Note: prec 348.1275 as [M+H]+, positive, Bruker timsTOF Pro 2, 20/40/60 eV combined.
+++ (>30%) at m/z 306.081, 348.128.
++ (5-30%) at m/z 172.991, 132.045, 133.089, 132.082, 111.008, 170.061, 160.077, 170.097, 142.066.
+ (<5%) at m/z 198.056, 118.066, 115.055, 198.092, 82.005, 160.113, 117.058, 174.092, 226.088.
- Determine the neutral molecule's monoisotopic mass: 347.1191
- Which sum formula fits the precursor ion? C18H22NO4S+
- Composition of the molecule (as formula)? C18H21NO4S
- Which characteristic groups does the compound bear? amide; benzene ring; furan
- Propose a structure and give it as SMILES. c1(S(C)(=O)=O)ccc(C(=O)N2CCCc3cc(C(C)C)ccc32)o1
